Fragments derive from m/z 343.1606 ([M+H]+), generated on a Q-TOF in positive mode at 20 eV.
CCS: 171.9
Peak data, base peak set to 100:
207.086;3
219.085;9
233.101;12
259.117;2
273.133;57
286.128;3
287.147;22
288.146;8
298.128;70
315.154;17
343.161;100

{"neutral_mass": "342.1528", "formula": "C13H17F3N8", "smiles": "CN(C)c1cc(C(F)(F)F)nc(N2CCCC(c3nnn[nH]3)C2)n1"}
